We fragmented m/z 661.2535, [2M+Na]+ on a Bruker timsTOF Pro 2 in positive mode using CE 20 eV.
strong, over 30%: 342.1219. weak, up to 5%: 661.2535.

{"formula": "C19H17N3O2", "precursor_ion": "C38H34N6NaO4+", "fragments": "342.1219 C19H17N3NaO2+", "rdbe": "13"}
